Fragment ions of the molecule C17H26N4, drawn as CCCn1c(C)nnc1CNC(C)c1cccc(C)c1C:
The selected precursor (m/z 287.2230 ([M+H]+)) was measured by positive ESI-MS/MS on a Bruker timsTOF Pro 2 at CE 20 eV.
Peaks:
126.103 [28] [C6H12N3+]
133.102 [24] [C10H13+]
138.103 [17] [C7H12N3+]
155.130 [100] [C7H15N4+]
287.222 [15] [C17H27N4+]
